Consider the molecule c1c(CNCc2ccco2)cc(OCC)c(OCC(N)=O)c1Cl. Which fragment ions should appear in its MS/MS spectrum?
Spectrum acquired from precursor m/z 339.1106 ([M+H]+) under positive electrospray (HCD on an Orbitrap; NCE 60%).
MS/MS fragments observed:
53.0385 [4] 58.0286 [15] 81.0333 [26] 156.0210 [5]
157.0050 [100] 169.0051 [9] 184.0525 [4] 185.0364 [29]
